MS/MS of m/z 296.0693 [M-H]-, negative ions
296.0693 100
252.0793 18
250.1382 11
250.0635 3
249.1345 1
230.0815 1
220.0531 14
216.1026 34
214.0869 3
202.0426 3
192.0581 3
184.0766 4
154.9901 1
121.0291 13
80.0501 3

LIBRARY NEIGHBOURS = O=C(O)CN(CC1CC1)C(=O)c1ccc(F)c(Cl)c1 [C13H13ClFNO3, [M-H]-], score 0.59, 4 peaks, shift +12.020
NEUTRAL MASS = 297.0768
FORMULA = C14H16ClNO4
SMILES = COC1CCN(C(=O)c2ccc(C(=O)O)cc2Cl)CC1
INSTRUMENT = Orbitrap ID-X
COLLISION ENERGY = NCE 20
